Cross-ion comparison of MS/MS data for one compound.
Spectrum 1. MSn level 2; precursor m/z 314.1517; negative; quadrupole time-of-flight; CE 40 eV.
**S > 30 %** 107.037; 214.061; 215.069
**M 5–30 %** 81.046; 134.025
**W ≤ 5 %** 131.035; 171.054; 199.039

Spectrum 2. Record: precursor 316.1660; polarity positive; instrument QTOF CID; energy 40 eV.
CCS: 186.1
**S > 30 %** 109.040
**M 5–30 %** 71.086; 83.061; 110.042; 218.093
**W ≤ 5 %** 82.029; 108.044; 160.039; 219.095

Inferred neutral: 315.1590 from 314.1517 as [M-H]-; 315.1587 from 316.1660 as [M+H]+
Molecular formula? C17H21N3O3. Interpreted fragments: from the [M+H]+ precursor, 218.093 C11H12N3O2+; 109.040 C5H5N2O+; 83.061 C4H7N2+; 71.086 C5H11+. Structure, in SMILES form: CCC(CC)C(=O)Oc1ccc(NC(=O)c2cnn(C)c2)cc1.
